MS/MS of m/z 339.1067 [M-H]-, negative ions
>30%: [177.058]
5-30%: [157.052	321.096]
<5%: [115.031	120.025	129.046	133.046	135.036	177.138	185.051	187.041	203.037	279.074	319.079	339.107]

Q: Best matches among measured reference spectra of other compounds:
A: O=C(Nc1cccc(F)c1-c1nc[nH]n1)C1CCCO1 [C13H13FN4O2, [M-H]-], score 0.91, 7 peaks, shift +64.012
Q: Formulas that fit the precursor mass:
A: C13H20N6OS2 (-0.1 ppm), C18H14F2N4O (+1.2 ppm), C11H20F4O7 (-1.6 ppm), C12H16F4N4O3 (-5.5 ppm), C13H23ClFN2O3P (+6.1 ppm); 79 CHNOPSFCl formulas within 10 ppm
Q: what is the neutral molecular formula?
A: C18H14F2N4O
Q: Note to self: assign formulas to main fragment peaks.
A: 321.096 C18H11F2N4-, 177.058 C8H6FN4-, 157.052 C8H5N4-
Q: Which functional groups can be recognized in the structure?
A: amide, benzene ring, aryl fluoride
Q: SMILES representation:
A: O=C(Nc1cccc(F)c1-c1nc[nH]n1)C1CC1c1ccc(F)cc1
Q: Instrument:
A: Bruker timsTOF Pro 2
Q: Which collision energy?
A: 40 eV
Q: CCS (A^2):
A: 178.4
